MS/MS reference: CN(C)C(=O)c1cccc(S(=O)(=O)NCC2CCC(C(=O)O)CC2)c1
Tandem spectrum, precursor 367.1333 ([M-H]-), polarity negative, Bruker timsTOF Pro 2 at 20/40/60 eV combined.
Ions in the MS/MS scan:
• 92.0500 Th, 5
• 163.0870 Th, 11
• 227.0481 Th, 100
• 321.1250 Th, 5
• 367.1329 Th, 96
CCS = 190.9
